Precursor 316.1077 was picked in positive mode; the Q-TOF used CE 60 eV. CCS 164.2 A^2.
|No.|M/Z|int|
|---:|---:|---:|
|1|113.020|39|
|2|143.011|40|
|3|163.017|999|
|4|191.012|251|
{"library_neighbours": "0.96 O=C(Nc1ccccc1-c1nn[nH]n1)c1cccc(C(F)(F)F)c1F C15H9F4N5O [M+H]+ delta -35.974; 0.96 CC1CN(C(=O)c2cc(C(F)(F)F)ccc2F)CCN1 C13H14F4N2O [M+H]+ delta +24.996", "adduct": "[M+H]+", "candidate_formulas": "C11H17N5O4S (+0.9 ppm), C10H19ClFN3O5 (+2.2 ppm), C14H13F4N3O (+3.0 ppm), C13H19Cl2N5 (-4.2 ppm), C10H20F2N3O2PS (+7.1 ppm); 52 CHNOPSFCl formulas within 10 ppm", "formula": "C14H13F4N3O", "fragments": "191.012 C8H3F4O+, 163.017 C7H3F4+", "smiles": "Cc1nn(C)c(NC(=O)c2ccc(F)cc2C(F)(F)F)c1C", "name": "4-fluoro-2-(trifluoromethyl)-N-(1,3,4-trimethyl-1H-pyrazol-5-yl)benzamide"}
